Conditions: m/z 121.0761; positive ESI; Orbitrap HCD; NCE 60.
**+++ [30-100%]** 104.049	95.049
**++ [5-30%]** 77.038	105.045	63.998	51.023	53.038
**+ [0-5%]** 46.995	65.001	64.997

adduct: [M+H]+
neutral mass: 120.0687
formula: C7H8N2
diagnostic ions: 77.038 = phenyl
rdbe: 5
class: Benzenoids > Benzene and substituted derivatives
smiles: N=C(N)c1ccccc1
name: benzamidine
